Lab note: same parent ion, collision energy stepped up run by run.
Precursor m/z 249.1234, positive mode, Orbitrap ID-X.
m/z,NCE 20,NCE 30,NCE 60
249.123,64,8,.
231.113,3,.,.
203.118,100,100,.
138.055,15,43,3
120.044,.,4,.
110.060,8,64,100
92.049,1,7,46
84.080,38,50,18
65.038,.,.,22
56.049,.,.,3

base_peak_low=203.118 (C12H15N2O+); base_peak_high=110.060 (C6H8NO+)
Adduct: [M+H]+
Formula: C13H16N2O3
Name: 1-(6-methylpyridine-2-carbonyl)piperidine-2-carboxylic acid
Smiles: Cc1cccc(C(=O)N2CCCCC2C(=O)O)n1
